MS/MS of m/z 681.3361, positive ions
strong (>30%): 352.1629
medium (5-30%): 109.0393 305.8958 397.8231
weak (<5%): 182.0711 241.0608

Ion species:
[2M+Na]+
So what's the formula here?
C18H23N3O3
Major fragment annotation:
352.1629 C18H23N3NaO3+; 109.0393 C5H5N2O+
2D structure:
C(=O)(O)C(CNC(=O)c1cnn(C(C)(C)C)c1C)c1ccccc1
MS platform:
Bruker timsTOF Pro 2
Which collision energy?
60 eV
CCS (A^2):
294.1
